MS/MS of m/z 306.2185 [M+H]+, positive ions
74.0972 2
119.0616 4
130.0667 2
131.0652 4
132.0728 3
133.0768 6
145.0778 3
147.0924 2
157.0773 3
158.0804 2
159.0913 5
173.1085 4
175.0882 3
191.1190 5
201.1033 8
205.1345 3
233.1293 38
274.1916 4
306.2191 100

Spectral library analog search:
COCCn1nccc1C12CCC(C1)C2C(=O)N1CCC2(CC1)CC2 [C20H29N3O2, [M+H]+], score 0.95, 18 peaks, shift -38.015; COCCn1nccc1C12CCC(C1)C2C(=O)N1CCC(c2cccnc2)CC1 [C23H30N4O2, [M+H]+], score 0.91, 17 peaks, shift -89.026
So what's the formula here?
C17H27N3O2
Groups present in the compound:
amide, methoxy, pyrazole
Structure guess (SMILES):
CCN(CC)C(=O)C1C2CCC1(c1ccnn1CCOC)C2
MS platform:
Bruker timsTOF Pro 2
Collision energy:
20/40/60 eV combined
Collision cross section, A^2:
172.9
